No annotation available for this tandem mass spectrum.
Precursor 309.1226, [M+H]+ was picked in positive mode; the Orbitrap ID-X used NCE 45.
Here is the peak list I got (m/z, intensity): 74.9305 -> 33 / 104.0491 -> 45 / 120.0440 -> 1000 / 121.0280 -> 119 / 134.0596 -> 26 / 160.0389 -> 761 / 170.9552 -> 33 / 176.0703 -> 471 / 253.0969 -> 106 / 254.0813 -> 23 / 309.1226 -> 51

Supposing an [M+H]+ ion, M works out to 309.1226 - 1.0073 = 308.1153 Da.
Within 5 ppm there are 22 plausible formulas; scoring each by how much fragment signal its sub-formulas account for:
C12H17N6O2P +0.9 ppm, 97%
C8H14F2N8O3 -1.2 ppm, 97%
C18H16N2O3 -2.5 ppm, 97%
Result: C18H16N2O3 (-2.5 ppm, RDBE 12). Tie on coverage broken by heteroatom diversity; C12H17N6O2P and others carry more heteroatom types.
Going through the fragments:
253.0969 C15H13N2O2+, loss of C3H4O
160.0389 C9H6NO2+, loss of C9H11NO
120.0440 C7H6NO+, loss of C11H11NO2
104.0491 C7H6N+, loss of C11H11NO3
Possible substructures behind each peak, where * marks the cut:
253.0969 *Nc1ccc(-c2nc3c(C)cccc3c(=O)o2)cc1
160.0389 *c1nc2c(C)cccc2c(=O)o1
120.0440 *C(=O)Nc1ccc(*)cc1
With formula C18H16N2O3, the structure that explains the spectrum is CCC(=O)Nc1ccc(-c2nc3c(C)cccc3c(=O)o2)cc1.
